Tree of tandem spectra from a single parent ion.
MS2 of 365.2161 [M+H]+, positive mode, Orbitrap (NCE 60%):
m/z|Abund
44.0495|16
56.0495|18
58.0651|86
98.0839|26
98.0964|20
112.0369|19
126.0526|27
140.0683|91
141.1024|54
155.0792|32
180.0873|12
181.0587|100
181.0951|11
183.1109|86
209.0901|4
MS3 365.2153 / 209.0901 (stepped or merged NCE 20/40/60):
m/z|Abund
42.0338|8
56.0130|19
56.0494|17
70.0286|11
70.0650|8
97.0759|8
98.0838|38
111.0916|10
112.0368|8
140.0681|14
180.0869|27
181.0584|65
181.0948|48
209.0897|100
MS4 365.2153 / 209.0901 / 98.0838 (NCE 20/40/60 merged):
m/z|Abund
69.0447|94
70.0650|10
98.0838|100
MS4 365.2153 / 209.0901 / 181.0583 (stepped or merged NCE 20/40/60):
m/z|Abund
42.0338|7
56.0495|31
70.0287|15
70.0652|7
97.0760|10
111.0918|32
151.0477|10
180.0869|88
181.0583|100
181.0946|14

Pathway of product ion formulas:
C16H28F3N4O2+, minus C8H16N2O gives C8H12F3N2O+, minus C3H2F3O gives C5H10N2+
C16H28F3N4O2+, minus C8H16N2O gives C8H12F3N2O+, minus C2H4 gives C6H8F3N2O+
FORMULA: C16H27F3N4O2
SMILES: FC(F)(F)CN1CCCN(C(=O)NCC2CCN(C(C)=O)CC2)CC1
